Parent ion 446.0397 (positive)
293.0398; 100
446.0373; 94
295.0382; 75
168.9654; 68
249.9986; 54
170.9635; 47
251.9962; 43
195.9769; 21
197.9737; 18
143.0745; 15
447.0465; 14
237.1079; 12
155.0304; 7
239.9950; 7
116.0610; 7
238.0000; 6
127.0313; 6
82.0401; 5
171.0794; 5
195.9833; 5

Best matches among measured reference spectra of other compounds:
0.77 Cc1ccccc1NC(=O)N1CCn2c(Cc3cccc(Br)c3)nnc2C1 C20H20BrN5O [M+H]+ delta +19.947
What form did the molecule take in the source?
[M+H]+
Q: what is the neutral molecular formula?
C19H17BrClN5O
Q: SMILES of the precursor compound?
O=C(Nc1ccc(Cl)cc1)N1CCn2c(Cc3cccc(Br)c3)nnc2C1
MS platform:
Bruker timsTOF Pro 2
Energy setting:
20/40/60 eV combined
CCS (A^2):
201.8
